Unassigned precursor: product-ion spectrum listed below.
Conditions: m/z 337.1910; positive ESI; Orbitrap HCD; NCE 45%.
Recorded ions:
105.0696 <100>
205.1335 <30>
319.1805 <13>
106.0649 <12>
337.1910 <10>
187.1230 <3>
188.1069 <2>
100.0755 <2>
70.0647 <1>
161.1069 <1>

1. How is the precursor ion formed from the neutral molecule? [M+H]+
2. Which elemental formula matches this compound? C21H24N2O2
3. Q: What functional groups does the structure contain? amide, lactam, benzene ring
4. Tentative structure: Cc1cccc(CC(=O)Nc2ccc(C)c(N3CCCCC3=O)c2)c1
5. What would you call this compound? N-[4-methyl-3-(2-oxopiperidin-1-yl)phenyl]-2-(3-methylphenyl)acetamide
